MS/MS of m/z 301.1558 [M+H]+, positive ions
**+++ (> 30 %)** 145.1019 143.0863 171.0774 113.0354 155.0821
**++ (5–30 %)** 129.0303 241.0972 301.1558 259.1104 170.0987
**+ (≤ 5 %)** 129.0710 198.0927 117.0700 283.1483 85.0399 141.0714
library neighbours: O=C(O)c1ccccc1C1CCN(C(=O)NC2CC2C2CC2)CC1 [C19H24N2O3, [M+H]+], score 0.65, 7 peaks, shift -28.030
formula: C17H20N2O3
fragments: 171.0774 C7H11N2O3+; 145.1019 C11H13+; 143.0863 C11H11+
groups: imide, urea, benzene ring
smiles: CC(C)N1C(=O)C(=O)N(CC2CCc3ccccc3C2)C1=O
instrument: Bruker timsTOF Pro 2
collision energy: 20 eV
ccs: 162.6
